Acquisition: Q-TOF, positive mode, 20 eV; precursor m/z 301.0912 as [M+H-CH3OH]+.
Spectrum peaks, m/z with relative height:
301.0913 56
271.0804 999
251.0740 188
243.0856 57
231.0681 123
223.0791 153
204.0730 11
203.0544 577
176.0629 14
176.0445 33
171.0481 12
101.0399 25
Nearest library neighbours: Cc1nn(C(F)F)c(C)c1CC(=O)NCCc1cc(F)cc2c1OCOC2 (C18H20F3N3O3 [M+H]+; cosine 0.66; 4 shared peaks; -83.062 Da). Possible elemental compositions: C12H22F2O6S (-1.1 ppm), C13H15F3N4O3 (+1.5 ppm), C10H16F4N4O4 (-1.9 ppm), C10H20Cl2F2N6 (+2.1 ppm), C18H18ClFN2O (+2.9 ppm); 73 CHNOPSFCl formulas within 10 ppm. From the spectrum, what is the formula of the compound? C13H15F3N4O3. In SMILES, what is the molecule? COC1(c2nc(-c3cn(C)nc3C(F)(F)F)no2)CCOCC1.
